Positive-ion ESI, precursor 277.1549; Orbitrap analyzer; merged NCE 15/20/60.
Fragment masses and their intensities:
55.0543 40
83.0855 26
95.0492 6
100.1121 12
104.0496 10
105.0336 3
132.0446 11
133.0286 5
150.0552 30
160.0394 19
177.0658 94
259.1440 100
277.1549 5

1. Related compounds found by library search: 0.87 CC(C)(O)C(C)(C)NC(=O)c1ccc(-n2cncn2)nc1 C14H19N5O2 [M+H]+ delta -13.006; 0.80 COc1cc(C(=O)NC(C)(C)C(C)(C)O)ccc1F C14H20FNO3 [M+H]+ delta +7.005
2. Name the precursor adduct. [M+H]+
3. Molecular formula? C15H20N2O3
4. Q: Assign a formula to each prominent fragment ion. 259.1440 C15H19N2O2+; 177.0658 C9H9N2O2+; 55.0543 C4H7+
5. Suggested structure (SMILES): CC(C)(O)C(C)(C)NC(=O)Cc1noc2ccccc12
